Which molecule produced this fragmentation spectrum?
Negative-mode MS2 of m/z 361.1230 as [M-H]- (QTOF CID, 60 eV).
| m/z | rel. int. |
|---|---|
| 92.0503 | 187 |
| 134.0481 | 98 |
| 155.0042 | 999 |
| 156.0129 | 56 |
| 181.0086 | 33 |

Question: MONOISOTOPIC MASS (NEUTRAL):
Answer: 362.1300
Question: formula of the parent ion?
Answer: C18H21N2O4S-
Question: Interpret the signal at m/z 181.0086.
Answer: C7H5N2O2S-
Question: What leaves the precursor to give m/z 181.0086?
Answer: C11H16O2
Question: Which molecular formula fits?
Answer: C18H22N2O4S
Question: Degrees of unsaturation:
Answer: 9
Question: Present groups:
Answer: amide, sulfonamide, benzene ring
Question: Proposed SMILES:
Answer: CCCOc1ccc(CNC(=O)c2ccc(S(N)(=O)=O)cc2)c(C)c1
